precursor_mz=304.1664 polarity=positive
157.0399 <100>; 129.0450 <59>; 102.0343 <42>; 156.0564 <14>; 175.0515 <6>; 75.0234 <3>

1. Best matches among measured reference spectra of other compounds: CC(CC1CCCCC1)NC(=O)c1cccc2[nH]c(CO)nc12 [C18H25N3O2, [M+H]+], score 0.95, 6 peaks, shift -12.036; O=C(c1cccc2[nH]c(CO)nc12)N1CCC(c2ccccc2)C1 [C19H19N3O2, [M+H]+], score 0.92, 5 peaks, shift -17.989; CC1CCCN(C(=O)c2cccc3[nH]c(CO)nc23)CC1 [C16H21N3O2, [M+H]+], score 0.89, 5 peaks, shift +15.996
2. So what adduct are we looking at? [M+H]+
3. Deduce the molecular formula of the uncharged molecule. C16H21N3O3
4. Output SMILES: O=C(NC1CCC(CO)CC1)c1cccc2[nH]c(CO)nc12
5. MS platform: Bruker timsTOF Pro 2
6. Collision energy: 60 eV
